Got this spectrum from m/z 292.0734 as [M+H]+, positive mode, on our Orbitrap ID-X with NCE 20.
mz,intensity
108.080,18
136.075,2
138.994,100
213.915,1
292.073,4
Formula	C15H14ClNO3
Fragments	138.994 C7H4ClO+, 108.080 C7H10N+
Class	Organic oxygen compounds > Organooxygen compounds > Carbonyl compounds
Name	zomepirac
Smiles	c1cc(Cl)ccc1C(=O)c1c(C)cc(CC(=O)O)n1C
